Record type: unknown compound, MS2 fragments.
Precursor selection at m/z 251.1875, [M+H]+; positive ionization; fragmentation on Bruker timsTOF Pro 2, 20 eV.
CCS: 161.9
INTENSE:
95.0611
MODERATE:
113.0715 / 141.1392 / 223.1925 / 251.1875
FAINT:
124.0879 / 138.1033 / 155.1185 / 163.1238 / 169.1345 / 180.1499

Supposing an [M+H]+ ion, M works out to 251.1875 - 1.0073 = 250.1802 Da.
Accurate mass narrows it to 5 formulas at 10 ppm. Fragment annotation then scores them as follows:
C10H23FN4O2 -1.1 ppm, 5%
C11H27N2O2P -3.2 ppm, 5%
C13H22N4O +3.4 ppm, 99%
Selected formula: C13H22N4O (error +3.4 ppm, RDBE 5).
Explained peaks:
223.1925 C12H23N4+, loss of carbon monoxide (CO)
141.1392 C8H17N2+, loss of C5H6N2O
113.0715 C5H9N2O+, loss of C8H14N2
95.0611 C5H7N2+, loss of C8H16N2O
Identified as CC(C)CC1C(=O)NCCN1Cc1ccnn1C (molecular formula C13H22N4O).
